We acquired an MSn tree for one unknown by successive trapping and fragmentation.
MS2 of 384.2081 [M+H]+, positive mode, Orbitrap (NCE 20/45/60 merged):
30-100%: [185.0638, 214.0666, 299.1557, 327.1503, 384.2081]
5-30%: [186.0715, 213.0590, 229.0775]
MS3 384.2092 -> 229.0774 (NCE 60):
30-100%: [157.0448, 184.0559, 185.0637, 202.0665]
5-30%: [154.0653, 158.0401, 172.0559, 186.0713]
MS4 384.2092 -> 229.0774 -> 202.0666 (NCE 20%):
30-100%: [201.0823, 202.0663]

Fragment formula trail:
C22H27FN3O2+ -(C9H17NO)-> C13H10FN2O+ -(CHN)-> C12H9FNO+
- Formula: C22H26FN3O2
- Top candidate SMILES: c1(C(=O)NCC(C)(C)C)ccc(-c2cc(C(=O)NC3CC3)cc(F)c2C)nc1
- Common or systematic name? Losmapimod
